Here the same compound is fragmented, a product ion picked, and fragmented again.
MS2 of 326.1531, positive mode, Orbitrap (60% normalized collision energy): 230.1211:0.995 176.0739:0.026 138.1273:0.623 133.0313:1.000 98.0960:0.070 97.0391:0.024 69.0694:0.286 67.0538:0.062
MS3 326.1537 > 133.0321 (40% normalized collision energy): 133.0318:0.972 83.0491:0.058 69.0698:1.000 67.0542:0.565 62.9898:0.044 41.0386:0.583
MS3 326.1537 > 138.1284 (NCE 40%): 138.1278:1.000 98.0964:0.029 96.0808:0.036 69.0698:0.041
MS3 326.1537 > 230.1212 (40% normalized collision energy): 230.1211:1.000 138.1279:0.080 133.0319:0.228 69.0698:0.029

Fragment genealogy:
C15H24N3O3S+ -(C10H15N3O)-> C5H9O2S+
C15H24N3O3S+ -(C6H8N2O3S)-> C9H16N+
C15H24N3O3S+ -(C4H4N2O)-> C11H20NO2S+
Q: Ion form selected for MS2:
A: [M+H]+
Q: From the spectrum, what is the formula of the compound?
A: C15H23N3O3S
Q: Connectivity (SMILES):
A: O=S1(=O)CCC(CN2CCC(COc3ncccn3)CC2)C1
